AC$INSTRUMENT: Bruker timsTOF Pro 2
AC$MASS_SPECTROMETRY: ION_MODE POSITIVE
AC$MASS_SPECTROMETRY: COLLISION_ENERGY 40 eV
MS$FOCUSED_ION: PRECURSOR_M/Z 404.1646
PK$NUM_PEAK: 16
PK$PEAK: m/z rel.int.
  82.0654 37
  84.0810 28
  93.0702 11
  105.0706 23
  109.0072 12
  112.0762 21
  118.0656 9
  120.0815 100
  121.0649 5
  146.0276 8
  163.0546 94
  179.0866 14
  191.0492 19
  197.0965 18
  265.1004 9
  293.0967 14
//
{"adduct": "[M+H]+", "formula": "C20H25N3O4S", "smiles": "NS(=O)(=O)N1CCC(C(=O)NCc2ccccc2COc2ccccc2)CC1"}
